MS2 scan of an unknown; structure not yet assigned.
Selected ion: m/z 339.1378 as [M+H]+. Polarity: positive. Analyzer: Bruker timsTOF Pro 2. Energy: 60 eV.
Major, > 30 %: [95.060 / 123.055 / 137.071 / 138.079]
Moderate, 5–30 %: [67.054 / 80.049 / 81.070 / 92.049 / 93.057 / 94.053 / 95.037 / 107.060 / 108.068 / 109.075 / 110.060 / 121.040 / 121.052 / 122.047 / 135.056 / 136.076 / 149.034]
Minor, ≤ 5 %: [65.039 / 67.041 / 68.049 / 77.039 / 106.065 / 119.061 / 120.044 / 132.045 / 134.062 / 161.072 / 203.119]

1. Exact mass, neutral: 338.1300
2. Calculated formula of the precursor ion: C16H23N2O4S+
3. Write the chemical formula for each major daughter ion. 138.079 C7H10N2O+, 137.071 C7H9N2O+, 95.037 C5H5NO+
4. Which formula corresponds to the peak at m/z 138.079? C7H10N2O+
5. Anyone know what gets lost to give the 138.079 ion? C9H13O3S
6. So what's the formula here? C16H22N2O4S
7. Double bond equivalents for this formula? 7
8. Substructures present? amide, methoxy, aniline nitrogen, sulfonamide, benzene ring
9. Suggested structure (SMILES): CCS(=O)(=O)Nc1ccc(NC(=O)CC2C=CCC2)cc1OC
